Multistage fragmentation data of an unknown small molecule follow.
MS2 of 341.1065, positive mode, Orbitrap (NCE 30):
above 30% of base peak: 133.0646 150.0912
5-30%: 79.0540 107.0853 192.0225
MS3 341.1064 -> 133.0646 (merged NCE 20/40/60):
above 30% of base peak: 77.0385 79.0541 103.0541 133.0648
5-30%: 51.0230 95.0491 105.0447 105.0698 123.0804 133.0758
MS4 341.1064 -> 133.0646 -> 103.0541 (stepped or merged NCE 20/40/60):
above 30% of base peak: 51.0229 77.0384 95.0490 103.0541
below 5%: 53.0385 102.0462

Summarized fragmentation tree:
C17H17N4O2S+ -(C8H8N4OS)-> C9H9O+ -(CH2O)-> C8H7+
{"adduct": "[M+H]+", "formula": "C17H16N4O2S", "smiles": "CCc1ccc(C(=O)NC(=S)Nc2ccc3[nH]c(=O)[nH]c3c2)cc1"}
